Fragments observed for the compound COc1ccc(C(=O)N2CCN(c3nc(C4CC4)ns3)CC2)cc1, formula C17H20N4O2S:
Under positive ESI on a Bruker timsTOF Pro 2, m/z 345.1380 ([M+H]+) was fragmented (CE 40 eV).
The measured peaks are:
204.1022: 7 = C12H14NO2+
135.0445: 100 = C8H7O2+
107.0494: 7 = C7H7O+
77.0388: 6 = C6H5+
CCS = 188.3
